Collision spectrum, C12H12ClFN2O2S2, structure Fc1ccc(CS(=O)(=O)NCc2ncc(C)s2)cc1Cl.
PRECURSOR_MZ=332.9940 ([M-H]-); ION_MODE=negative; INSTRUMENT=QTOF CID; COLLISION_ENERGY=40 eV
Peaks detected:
63.963 (0.920)
64.019 (0.089)
98.007 (1.000)
143.007 (0.658)
206.970 (0.024)
Collision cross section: 171.1
